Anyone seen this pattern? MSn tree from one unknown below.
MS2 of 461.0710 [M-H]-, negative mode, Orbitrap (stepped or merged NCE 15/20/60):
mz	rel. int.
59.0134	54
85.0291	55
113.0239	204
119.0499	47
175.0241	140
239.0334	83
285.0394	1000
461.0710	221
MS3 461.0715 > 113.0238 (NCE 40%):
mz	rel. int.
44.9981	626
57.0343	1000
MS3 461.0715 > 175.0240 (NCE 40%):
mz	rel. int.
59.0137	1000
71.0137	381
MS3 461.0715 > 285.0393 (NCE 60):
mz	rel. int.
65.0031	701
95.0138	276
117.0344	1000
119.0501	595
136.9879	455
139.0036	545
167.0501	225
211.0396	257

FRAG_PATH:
C21H17O12- -(C16H12O9)-> C5H5O3-
C21H17O12- -(C15H10O6)-> C6H7O6-
C21H17O12- -(C6H8O6)-> C15H9O6-
Empirical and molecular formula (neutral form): C21H18O12. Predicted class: Flavonoid glycosides. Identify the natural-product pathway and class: Shikimates and Phenylpropanoids / Flavonoids / Flavones. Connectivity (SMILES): O=C(O)C1OC(Oc2cc3oc(-c4ccc(O)cc4)cc(=O)c3c(O)c2O)C(O)C(O)C1O. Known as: Scutellarin. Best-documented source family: Lamiaceae.
